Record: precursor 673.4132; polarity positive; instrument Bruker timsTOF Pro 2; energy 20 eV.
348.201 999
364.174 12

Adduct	[2M+Na]+
Formula	C15H27N5O3
Fragments	348.201 C15H27N5NaO3+
